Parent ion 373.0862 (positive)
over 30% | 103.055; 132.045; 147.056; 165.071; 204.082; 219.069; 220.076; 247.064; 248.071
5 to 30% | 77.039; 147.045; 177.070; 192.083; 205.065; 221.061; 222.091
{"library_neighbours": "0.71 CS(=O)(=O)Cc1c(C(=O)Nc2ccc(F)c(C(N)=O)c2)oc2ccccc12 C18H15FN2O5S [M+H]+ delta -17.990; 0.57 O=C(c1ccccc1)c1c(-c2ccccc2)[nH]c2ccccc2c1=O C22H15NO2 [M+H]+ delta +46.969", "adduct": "[M+H]+", "neutral_mass": "372.0780", "candidate_formulas": "C18H16N2O5S (+2.5 ppm), C12H18F2N2O7S (-3.6 ppm), C16H18FO7P (+4.0 ppm), C9H19F3N2O8S (-6.7 ppm), C13H20ClF2N2O4P (-7.5 ppm); 159 CHNOPSFCl formulas within 10 ppm", "formula": "C18H16N2O5S", "fragments": "248.071 C16H10NO2+; 220.076 C15H10NO+; 132.045 C8H6NO+", "smiles": "CS(=O)(=O)Cc1c(C(=O)Nc2cccc(C(N)=O)c2)oc2ccccc12", "instrument": "Bruker timsTOF Pro 2", "collision_energy": "60 eV", "ccs": "189.9"}
